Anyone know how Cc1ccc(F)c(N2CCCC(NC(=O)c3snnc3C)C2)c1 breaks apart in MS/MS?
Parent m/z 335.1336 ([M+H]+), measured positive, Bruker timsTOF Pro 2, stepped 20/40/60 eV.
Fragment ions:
98.9903 / 10
109.0453 / 11 = C7H6F+
136.0562 / 28 = C8H7FN+
138.0719 / 14 = C8H9FN+
164.0873 / 13 = C10H11FN+
182.0637 / 98
192.1186 / 100 = C12H15FN+
307.1279 / 10
CCS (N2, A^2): 185.9
